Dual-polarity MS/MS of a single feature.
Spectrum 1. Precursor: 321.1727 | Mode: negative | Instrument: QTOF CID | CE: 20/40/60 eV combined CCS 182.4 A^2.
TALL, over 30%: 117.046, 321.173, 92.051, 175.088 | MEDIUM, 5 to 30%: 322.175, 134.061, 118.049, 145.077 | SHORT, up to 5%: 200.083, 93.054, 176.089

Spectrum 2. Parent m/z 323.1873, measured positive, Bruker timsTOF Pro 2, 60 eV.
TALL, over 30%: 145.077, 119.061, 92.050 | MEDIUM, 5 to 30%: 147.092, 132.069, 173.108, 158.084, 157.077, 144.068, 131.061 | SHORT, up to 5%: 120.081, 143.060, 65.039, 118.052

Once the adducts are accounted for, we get 322.1800 from 321.1727 as [M-H]-, 322.1800 from 323.1873 as [M+H]+.
Q: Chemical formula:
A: C19H22N4O
Q: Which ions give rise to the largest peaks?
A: from the [M-H]- precursor, 175.088 C10H11N2O-, 145.077 C9H9N2-, 134.061 C8H8NO-, 117.046 C7H5N2-, 92.051 C6H6N-
Q: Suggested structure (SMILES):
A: CCn1c(C(C)NCC(=O)Nc2ccccc2)nc2ccccc21
